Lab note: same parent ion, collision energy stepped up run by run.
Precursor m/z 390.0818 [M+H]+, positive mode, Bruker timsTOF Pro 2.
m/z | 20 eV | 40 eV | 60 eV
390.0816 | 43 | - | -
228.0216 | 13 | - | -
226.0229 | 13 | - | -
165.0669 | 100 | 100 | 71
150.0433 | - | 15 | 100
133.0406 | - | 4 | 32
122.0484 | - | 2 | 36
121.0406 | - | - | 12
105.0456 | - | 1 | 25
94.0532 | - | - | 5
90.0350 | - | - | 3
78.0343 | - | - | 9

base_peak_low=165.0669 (C8H9N2O2+); base_peak_high=150.0433 (C7H6N2O2+)
Determine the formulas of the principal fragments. 226.0229 C10H13BrN+, 165.0669 C8H9N2O2+, 150.0433 C7H6N2O2+, 133.0406 C7H5N2O+, 122.0484 C6H6N2O+, 121.0406 C6H5N2O+, 105.0456 C6H5N2+. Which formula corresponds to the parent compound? C18H20BrN3O2. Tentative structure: COc1ccc(NC(=O)N2CC(Cc3ccccc3Br)C2)c(C)n1.
